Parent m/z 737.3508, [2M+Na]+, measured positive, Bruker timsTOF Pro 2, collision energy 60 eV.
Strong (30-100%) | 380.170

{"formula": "C18H23N5O3", "precursor_ion": "C36H46N10NaO6+", "fragments": "380.170 C18H23N5NaO3+", "rdbe": "10", "name": "N-{2-[(dimethylcarbamoyl)methyl]-4,5,6,7-tetrahydro-2H-indazol-7-yl}-4-methoxypyridine-2-carboxamide", "smiles": "COc1ccnc(C(=O)NC2CCCc3cn(CC(=O)N(C)C)nc32)c1"}
